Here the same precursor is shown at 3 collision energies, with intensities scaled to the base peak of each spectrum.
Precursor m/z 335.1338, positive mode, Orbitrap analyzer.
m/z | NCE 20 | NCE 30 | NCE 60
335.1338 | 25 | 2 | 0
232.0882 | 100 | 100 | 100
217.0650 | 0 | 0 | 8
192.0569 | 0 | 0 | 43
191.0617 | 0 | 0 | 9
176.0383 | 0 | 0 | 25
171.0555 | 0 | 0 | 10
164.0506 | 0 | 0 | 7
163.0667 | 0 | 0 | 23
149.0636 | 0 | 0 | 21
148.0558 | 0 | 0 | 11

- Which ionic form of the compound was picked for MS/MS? [M+H]+
- State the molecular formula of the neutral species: C16H19FN4OS
- Putative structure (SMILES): Cc1cc(C)n(-c2ccc(NC(=O)N3CCSCC3)cc2F)n1
